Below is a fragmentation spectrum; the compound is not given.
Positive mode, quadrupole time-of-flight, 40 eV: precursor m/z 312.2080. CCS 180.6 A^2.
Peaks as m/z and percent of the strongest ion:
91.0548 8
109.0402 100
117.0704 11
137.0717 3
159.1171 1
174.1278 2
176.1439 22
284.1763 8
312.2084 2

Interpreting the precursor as [M+H]+ gives M = 312.2080 - 1.0073, i.e. 311.2007 Da.
14 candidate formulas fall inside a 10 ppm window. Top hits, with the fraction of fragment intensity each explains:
C16H26FN3O2 -0.6 ppm, 95%
C11H27ClFN7 +2.2 ppm, 87%
C19H25N3O +3.1 ppm, 100%
C16H29N3OS -7.7 ppm, 95%
C12H22FN9 +8.0 ppm, 34%
Selected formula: C19H25N3O (error +3.1 ppm, RDBE 9).
Main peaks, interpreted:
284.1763 C17H22N3O+, loss of ethylene (C2H4)
176.1439 C12H18N+, loss of C7H8N2O
117.0704 C9H9+, loss of C10H17N3O
109.0402 C5H5N2O+, loss of C14H21N
91.0548 C7H7+, loss of C12H19N3O; benzyl/tropylium
Fragment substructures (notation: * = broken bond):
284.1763 *n1nc(C)cc1C(=O)N1CCC(c2ccccc2)C(C)C1
176.1439 *N1CCC(c2ccccc2)C(C)C1
109.0402 *C(=O)c1cc(C)nn1*
91.0548 *C(*)c1ccccc1
Annotation: CCn1nc(C)cc1C(=O)N1CCC(c2ccccc2)C(C)C1, C19H25N3O
